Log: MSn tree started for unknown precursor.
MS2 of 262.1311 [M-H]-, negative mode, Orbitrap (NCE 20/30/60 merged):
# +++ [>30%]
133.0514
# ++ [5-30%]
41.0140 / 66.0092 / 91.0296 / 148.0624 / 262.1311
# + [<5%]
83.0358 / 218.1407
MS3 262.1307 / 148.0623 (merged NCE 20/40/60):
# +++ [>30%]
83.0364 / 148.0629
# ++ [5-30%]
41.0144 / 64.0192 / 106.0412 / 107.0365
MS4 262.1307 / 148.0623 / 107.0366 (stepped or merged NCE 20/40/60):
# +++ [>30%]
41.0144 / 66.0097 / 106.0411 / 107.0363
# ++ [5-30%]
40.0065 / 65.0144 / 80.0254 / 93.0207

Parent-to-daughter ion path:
C12H16N5O2-, minus C6H10O2 gives C6H6N5-, minus C2H3N gives C4H3N4-
FORMULA	C12H17N5O2
SMILES	CCCCC(Nc1cc(C)nc2ncnn12)C(=O)O
